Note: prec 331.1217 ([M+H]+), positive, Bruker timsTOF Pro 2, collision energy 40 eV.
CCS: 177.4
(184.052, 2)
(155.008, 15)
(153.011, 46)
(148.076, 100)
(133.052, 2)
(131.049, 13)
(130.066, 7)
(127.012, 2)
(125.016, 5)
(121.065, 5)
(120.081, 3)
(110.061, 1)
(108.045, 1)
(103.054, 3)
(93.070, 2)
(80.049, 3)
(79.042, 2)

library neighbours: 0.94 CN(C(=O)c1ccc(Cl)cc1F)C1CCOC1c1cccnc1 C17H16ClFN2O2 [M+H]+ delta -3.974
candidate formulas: C18H19ClN2O2 (+2.8 ppm), C9H18N10S2 (-4.0 ppm), C11H15F5N4O2 (+8.8 ppm); 67 CHNOPSFCl formulas within 10 ppm
formula: C18H19ClN2O2
diagnostic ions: 125.016 = chlorobenzyl
name: 2-chloro-N,4-dimethyl-N-[(2R,3S)-2-(pyridin-3-yl)oxolan-3-yl]benzamide
smiles: Cc1ccc(C(=O)N(C)C2CCOC2c2cccnc2)c(Cl)c1
